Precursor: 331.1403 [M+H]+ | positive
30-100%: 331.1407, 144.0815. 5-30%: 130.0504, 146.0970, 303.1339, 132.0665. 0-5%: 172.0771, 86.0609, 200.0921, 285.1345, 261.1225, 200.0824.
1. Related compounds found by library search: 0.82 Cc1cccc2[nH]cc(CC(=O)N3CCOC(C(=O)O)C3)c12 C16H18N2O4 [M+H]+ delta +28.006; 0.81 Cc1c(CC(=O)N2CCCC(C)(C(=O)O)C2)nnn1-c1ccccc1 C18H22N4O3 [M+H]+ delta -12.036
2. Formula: C16H18N4O4
3. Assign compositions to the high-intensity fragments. 132.0665 C5H10NO3+, 130.0504 C5H8NO3+
4. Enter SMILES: Cc1c(CC(=O)N2CCOC(C(=O)O)C2)nnn1-c1ccccc1
5. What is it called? 4-[2-(5-methyl-1-phenyl-1H-1,2,3-triazol-4-yl)acetyl]morpholine-2-carboxylic acid
6. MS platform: Bruker timsTOF Pro 2
7. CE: 20 eV
8. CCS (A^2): 174.0
